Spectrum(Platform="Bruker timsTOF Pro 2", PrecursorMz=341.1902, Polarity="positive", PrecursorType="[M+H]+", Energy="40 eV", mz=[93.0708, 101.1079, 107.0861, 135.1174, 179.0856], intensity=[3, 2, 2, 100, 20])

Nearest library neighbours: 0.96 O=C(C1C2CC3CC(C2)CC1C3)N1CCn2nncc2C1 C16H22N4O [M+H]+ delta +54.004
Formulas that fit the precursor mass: C17H28N2O3S (+2.5 ppm), C18H21FN6 (+5.1 ppm), C16H31Cl2FN2 (-5.6 ppm); 40 CHNOPSFCl formulas within 10 ppm
Molecular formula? C17H28N2O3S
Precursor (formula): C17H29N2O3S+
For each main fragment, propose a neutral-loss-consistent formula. 135.1174 C10H15+; 93.0708 C7H9+
Functional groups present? amide; sulfonamide
Please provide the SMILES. CS(=O)(=O)N1CCCN(C(=O)C2C3CC4CC(C3)CC2C4)CC1
